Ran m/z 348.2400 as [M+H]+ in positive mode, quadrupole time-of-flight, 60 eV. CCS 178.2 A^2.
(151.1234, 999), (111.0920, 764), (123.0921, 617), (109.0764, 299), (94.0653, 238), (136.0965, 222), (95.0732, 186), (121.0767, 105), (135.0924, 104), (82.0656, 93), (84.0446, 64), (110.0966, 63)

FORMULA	C18H29N5O2
PRECURSOR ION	C18H30N5O2+
FRAGMENTS	151.1234 C9H15N2+, 135.0924 C8H11N2+, 123.0921 C7H11N2+, 121.0767 C7H9N2+, 111.0920 C6H11N2+, 109.0764 C6H9N2+, 95.0732 C6H9N+, 94.0653 C6H8N+
SMILES	c1(CNC(=O)NC(CC)c2c(C)nn(C)c2C)c(CC)noc1CC
NAME	3-[(3,5-diethyl-1,2-oxazol-4-yl)methyl]-1-[1-(1,3,5-trimethyl-1H-pyrazol-4-yl)propyl]urea
